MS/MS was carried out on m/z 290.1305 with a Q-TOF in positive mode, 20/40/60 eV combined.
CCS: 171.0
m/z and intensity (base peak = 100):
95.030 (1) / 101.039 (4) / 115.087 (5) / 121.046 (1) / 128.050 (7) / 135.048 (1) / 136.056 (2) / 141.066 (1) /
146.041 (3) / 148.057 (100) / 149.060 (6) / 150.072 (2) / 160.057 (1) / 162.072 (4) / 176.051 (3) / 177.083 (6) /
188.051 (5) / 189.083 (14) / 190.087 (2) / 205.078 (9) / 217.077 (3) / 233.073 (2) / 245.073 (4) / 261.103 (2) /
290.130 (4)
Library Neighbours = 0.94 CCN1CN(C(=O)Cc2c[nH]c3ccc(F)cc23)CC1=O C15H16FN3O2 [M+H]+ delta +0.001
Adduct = [M+H]+
Neutral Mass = 289.1227
Formula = C15H16FN3O2
Smiles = CCN1CN(C(=O)Cc2c[nH]c3cc(F)ccc23)CC1=O
Name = 3-ethyl-1-[2-(6-fluoro-1H-indol-3-yl)acetyl]imidazolidin-4-one
